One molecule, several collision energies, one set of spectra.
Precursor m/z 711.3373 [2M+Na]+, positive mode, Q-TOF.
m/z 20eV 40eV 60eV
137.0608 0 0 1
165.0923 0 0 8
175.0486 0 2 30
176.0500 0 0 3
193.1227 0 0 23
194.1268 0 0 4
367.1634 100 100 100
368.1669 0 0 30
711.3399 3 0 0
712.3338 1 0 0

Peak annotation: 367.1634 C19H24N2NaO4+, 193.1227 C12H17O2+, 175.0486 C7H8N2NaO2+. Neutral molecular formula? C19H24N2O4. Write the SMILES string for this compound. CCOc1ccc(C(C)NC(=O)c2coc(C3CC3)n2)cc1OCC. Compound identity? 2-cyclopropyl-N-[1-(3,4-diethoxyphenyl)ethyl]-1,3-oxazole-4-carboxamide.
